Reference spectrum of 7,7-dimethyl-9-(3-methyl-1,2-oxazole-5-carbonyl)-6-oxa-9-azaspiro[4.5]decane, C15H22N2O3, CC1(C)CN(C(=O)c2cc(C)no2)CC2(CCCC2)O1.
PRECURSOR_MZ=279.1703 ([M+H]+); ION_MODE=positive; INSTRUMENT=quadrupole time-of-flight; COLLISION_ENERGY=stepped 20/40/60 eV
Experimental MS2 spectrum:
279.1708;768 (C15H23N2O3+)
261.1602;798 (C15H21N2O2+)
207.1138;80 (C11H15N2O2+)
205.0980;31 (C11H13N2O2+)
193.0980;45 (C10H13N2O2+)
181.0981;999 (C9H13N2O2+)
152.1440;47 (C10H18N+)
139.0510;41 (C6H7N2O2+)
135.1174;45 (C10H15+)
127.0510;85 (C5H7N2O2+)
110.0244;282 (C5H4NO2+)
84.0454;50 (C4H6NO+)
82.0298;187 (C4H4NO+)
81.0708;235 (C6H9+)
79.0554;133 (C6H7+)
77.0394;50 (C6H5+)
Collision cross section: 164.9
